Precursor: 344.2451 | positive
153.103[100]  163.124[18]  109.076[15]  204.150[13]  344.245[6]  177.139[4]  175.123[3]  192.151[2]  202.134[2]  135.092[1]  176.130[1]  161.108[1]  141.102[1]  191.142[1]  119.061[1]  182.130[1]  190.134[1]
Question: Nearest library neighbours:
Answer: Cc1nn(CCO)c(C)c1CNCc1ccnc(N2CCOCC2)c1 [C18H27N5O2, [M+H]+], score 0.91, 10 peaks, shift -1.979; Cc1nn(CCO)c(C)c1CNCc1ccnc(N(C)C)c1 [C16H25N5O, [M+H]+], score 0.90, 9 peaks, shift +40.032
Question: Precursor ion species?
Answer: [M+H]+
Question: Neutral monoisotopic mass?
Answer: 343.2372
Question: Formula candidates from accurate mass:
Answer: C16H30FN5O2 (-1.5 ppm), C19H29N5O (+1.8 ppm), C17H34N3O2P (-3.0 ppm), C14H29F4N5 (+5.6 ppm), C18H33NO5 (+5.7 ppm); 11 CHNOPSFCl formulas within 10 ppm
Question: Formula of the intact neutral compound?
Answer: C19H29N5O
Question: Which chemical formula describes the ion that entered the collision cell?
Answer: C19H30N5O+
Question: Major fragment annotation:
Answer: 163.124 C10H15N2+; 153.103 C8H13N2O+; 109.076 C6H9N2+
Question: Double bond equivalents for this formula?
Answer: 8
Question: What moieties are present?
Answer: alcohol; secondary amine; pyridine; piperidine; pyrazole
Question: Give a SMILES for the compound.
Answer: Cc1nn(CCO)c(C)c1CNCc1ccnc(N2CCCCC2)c1
Question: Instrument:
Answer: Bruker timsTOF Pro 2
Question: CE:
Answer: 40 eV
Question: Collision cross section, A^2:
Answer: 176.3
